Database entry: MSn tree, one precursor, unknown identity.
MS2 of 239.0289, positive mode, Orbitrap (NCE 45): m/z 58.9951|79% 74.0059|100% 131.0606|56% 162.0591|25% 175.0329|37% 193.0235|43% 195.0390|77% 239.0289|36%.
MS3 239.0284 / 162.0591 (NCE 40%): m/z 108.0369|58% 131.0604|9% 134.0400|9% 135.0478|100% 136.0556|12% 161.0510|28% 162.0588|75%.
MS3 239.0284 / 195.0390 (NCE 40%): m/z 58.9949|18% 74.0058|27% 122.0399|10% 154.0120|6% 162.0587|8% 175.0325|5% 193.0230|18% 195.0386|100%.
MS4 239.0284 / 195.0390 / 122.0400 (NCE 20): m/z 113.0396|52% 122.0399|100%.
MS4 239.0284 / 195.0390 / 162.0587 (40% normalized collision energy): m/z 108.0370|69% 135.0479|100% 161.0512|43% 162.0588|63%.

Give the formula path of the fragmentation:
C10H8FN2O2S+, minus CO2 gives C9H8FN2S+, minus C2H3NS gives C7H5FN+
C10H8FN2O2S+, minus CO2 gives C9H8FN2S+, minus HS gives C9H7FN2+
{"adduct": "[M+H]+", "formula": "C10H7FN2O2S", "smiles": "O=C(O)c1ccc(Nc2nccs2)cc1F"}
